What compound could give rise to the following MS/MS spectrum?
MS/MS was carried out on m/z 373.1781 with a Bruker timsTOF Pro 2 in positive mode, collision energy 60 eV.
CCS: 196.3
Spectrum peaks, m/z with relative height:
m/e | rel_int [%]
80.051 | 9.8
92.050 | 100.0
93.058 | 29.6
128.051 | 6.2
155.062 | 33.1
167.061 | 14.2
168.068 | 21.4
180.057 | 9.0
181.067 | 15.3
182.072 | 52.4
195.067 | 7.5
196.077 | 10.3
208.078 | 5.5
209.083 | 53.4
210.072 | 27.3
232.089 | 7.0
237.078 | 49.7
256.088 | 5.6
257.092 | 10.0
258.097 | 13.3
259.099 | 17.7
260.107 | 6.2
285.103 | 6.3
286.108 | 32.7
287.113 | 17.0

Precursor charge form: [M+H]+. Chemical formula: C21H20N6O. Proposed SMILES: CCN(C)C(=O)c1cc(-c2cccnc2)nc2c1cnn2Cc1cccnc1. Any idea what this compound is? N-ethyl-N-methyl-6-(pyridin-3-yl)-1-[(pyridin-3-yl)methyl]-1H-pyrazolo[3,4-b]pyridine-4-carboxamide.
